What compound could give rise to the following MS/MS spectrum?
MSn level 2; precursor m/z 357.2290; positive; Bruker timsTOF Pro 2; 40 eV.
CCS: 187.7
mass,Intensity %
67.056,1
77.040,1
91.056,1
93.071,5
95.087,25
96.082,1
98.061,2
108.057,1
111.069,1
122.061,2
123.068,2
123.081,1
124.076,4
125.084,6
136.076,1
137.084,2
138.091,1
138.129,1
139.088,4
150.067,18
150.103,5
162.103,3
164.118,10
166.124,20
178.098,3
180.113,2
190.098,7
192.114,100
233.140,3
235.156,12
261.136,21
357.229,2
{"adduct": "[M+H]+", "neutral_mass": "356.2212", "precursor_ion": "C20H29N4O2+", "formula": "C20H28N4O2", "groups": "amide; aniline nitrogen; morpholine; pyrrolidine; pyrimidine", "smiles": "O=C(C(C1CC1)C1CC1)N1CCOC(c2ccnc(N3CCCC3)n2)C1"}
